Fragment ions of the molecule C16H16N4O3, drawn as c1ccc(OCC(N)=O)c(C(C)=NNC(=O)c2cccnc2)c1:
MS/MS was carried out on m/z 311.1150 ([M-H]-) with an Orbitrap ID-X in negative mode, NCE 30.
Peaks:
ProductMz	height	Ion
41.9980	3.5	CNO-
74.0242	100.0	C2H4NO2-
121.0404	4.6	C6H5N2O-
122.0244	7.0
131.0611	5.7	C8H7N2-
135.0434	2.7
136.0512	21.8
174.0558	4.2	C10H8NO2-
214.0622	3.0	C11H8N3O2-
225.1035	4.3
235.0991	3.2
236.0832	3.2	C14H10N3O-
245.0833	2.4
253.1096	15.2	C14H13N4O-
254.0937	16.8	C14H12N3O2-
293.1052	6.7	C16H13N4O2-
311.1159	6.5	C16H15N4O3-
